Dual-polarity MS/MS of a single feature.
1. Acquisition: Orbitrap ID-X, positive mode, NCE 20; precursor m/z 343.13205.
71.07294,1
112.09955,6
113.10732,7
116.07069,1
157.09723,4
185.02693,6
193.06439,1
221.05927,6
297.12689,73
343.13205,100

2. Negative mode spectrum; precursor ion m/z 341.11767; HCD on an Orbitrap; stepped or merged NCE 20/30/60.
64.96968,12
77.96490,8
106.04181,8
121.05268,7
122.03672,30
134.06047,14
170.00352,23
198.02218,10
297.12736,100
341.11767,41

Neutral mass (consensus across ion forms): 342.1248 from 343.13205 as [M+H]+; 342.1249 from 341.11767 as [M-H]-
Question: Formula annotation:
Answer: C15H22N2O5S
Question: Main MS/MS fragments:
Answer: from the [M+H]+ precursor, 297.12689 C14H21N2O3S+, 221.05927 C7H13N2O4S+, 185.02693 C8H9O3S+, 113.10732 C6H13N2+, 112.09955 C6H12N2+
Question: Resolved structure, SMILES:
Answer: COc1ccc(S(=O)(=O)N2CCCN(CC(=O)O)CC2)cc1C
